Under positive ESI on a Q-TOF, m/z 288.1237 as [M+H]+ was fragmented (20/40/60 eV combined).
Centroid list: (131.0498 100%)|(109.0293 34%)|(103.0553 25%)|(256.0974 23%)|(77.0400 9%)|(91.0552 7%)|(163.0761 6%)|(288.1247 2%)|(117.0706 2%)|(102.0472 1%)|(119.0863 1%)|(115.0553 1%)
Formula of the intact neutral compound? C16H17NO4. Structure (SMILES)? c1coc(C(=O)NCCc2ccc(C(=O)OC)cc2)c1C.
